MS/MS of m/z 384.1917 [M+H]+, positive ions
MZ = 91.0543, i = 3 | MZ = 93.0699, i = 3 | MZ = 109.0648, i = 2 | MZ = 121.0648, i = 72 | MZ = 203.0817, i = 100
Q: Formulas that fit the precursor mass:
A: C21H25N3O4 (-0.2 ppm), C21H31ClFNS (-1.4 ppm), C14H25N9O2S (-2.0 ppm), C12H24F3N9S (+4.4 ppm), C18H32ClF2NOS (-4.4 ppm); 35 CHNOPSFCl formulas within 5 ppm
Q: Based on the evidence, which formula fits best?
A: C21H25N3O4
Q: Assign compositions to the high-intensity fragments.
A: 203.0817 C11H11N2O2+, 121.0648 C8H9O+, 93.0699 C7H9+
Q: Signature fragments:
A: 91.0543 = benzyl/tropylium
Q: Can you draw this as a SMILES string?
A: COc1ccccc1CN(CCO)C(=O)c1ccc2c(c1)NC(=O)C(C)N2C
Q: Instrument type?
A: Orbitrap ID-X
Q: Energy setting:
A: 30% (normalized)
